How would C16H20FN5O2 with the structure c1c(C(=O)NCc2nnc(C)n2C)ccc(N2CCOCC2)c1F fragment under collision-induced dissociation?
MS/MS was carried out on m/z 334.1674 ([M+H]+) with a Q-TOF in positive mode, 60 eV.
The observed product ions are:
m/z	I(rel)	assignment
95.0296	0.11	C6H4F+
109.0454	0.49	C7H6F+
116.0501	0.16
122.0406	0.28	C7H5FN+
124.0566	0.21	C7H7FN+
135.0488	0.16	C8H6FN+
136.0497	0.38	C6H6N3O+
137.0637	0.13	C8H8FN+
138.0723	0.14	C8H9FN+
164.0514	0.12	C9H7FNO+
180.0826	0.20	C10H11FNO+
208.0777	1.00	C11H11FNO2+
CCS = 185.6
